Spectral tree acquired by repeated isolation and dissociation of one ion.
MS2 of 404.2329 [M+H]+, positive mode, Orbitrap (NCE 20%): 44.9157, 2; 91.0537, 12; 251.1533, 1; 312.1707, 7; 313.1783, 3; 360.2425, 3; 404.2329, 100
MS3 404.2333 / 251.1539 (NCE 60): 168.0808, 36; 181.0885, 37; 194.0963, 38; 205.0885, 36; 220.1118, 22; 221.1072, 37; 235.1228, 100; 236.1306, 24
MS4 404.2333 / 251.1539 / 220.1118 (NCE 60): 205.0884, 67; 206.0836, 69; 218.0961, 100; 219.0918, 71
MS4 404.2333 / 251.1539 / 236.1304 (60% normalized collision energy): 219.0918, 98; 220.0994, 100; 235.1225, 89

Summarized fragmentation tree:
C25H30N3O2+, minus C8H11NO2 gives C17H19N2+, minus CH5N gives C16H14N+
C25H30N3O2+, minus C8H11NO2 gives C17H19N2+, minus CH3 gives C16H16N2+
FORMULA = C25H29N3O2
NAME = metergoline
SMILES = CN1CC(CNC(=O)OCc2ccccc2)CC2c3cccc4c3c(cn4C)CC21
